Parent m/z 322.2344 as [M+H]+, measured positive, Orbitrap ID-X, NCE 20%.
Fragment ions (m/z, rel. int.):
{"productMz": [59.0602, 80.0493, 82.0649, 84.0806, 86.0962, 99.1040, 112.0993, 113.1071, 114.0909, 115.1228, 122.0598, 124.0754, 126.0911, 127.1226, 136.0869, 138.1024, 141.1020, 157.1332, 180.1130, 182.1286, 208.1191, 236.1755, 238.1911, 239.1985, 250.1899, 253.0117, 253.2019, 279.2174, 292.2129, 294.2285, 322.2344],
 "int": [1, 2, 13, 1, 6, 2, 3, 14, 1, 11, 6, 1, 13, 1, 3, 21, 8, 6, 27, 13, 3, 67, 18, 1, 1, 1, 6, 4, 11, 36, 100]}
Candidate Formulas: C15H35N3S2 (-0.4 ppm), C20H29F2N (+1.0 ppm), C15H27N7O (-1.8 ppm), C17H30F3NO (-2.6 ppm), C17H36ClNS (+4.4 ppm); 6 CHNOPSFCl formulas within 5 ppm
Formula: C15H27N7O
Fragments: 238.1911 C13H24N3O+, 236.1755 C13H22N3O+, 113.1071 C6H13N2+
Rdbe: 6
Groups: amide, tertiary amine, piperidine, piperazine
Smiles: CCN1CCN(C(=O)CC2CCN(c3nnnn3C)CC2)CC1
